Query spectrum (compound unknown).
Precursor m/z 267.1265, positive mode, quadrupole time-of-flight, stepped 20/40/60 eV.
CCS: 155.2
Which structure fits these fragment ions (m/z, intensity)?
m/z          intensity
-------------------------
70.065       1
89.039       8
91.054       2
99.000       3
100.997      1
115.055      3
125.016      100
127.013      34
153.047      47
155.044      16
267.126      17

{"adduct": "[M+H]+", "neutral_mass": "266.1186", "formula": "C14H19ClN2O", "smiles": "CC(C)(C(=O)N1CCC(N)C1)c1ccccc1Cl"}
